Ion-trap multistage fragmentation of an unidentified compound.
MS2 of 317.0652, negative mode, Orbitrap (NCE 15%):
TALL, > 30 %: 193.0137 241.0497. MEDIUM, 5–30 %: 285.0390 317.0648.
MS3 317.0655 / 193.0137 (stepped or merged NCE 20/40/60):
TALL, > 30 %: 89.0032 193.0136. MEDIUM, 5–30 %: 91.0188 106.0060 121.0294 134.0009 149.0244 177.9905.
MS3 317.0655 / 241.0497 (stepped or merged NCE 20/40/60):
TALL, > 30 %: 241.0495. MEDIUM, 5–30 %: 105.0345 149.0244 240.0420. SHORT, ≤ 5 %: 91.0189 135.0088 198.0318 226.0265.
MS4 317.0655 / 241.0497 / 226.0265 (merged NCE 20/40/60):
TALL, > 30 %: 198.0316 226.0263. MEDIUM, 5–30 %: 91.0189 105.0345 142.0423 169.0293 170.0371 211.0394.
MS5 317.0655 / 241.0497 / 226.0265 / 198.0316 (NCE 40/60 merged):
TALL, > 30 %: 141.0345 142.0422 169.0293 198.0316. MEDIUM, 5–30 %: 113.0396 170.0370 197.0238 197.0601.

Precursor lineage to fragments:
C16H13O7-, minus C7H8O2 gives C9H5O5-
C16H13O7-, minus C2H4O3 gives C14H9O4-, minus CH3 gives C13H6O4-, minus CO gives C12H6O3-
Adduct: [M-H]-
Formula: C16H14O7
Class: Benzophenones
Np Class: Polyketides / Aromatic polyketides
Smiles: COC(=O)c1cc(O)cc(O)c1C(=O)c1c(O)cc(C)cc1O
Name: methyl 2-(2,6-dihydroxy-4-methylbenzoyl)-3,5-dihydroxybenzoate
Reported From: Aspergillus wentii
